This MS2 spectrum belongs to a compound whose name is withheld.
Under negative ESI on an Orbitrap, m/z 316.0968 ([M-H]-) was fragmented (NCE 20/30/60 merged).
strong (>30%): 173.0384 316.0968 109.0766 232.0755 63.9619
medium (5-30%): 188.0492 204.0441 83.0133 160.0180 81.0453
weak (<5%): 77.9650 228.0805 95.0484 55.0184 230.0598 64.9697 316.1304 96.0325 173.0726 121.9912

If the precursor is [M-H]-, then M = 316.0968 + 1.0073 = 317.1041 Da.
For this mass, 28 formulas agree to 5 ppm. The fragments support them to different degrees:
C14H16N5O2P -0.3 ppm, 88%
C10H21F2N3O2S2 -0.8 ppm, 99%
C13H12FN7O2 +1.3 ppm, 87%
C12H19N3O5S -1.5 ppm, 100%
C10H13F2N7O3 -2.3 ppm, 87%
Under C12H19N3O5S, m/z 121.9912 reads as C2H4NO3S-; under C10H21F2N3O2S2 it has no valid formula.
Note: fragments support C12H19N3O5S best. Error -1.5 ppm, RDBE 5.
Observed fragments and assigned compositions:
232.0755 C8H14N3O3S-, loss of C4H4O2
204.0441 C6H10N3O3S-, loss of C6H8O2
188.0492 C6H10N3O2S-, loss of C6H8O3
173.0384 C6H9N2O2S-, loss of C6H9NO3
160.0180 C4H6N3O2S-, loss of C8H12O3
109.0766 C6H9N2-, loss of C6H9NO5S
83.0133 C4H3O2-, loss of C8H15N3O3S
81.0453 C4H5N2-, loss of C8H13NO5S
63.9619 O2S-, loss of C12H18N3O3
Fragments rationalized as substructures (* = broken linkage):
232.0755 *OCCN(*)S(=O)(=O)c1cn(CC)c(C)n1
188.0492 *N(*)S(=O)(=O)c1cn(CC)c(C)n1
173.0384 *S(=O)(=O)c1cn(CC)c(C)n1
109.0766 *c1cn(CC)c(C)n1
The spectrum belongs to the C12H19N3O5S compound CCn1cc(S(=O)(=O)N2CCOC(CC(=O)O)C2)nc1C.
